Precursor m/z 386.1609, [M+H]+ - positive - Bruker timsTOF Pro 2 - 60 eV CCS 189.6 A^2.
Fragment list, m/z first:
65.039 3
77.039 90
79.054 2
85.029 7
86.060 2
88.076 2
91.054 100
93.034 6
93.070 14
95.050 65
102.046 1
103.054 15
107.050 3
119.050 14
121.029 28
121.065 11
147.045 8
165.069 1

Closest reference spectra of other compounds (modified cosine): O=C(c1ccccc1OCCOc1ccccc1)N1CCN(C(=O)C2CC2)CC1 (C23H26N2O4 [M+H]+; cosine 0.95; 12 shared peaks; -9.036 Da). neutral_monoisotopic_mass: 385.1525. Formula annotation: C21H23NO6. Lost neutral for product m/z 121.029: C14H19NO4. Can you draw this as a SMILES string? C(COc1ccccc1)Oc1ccccc1C(=O)N1CCOC(CC(=O)O)C1.
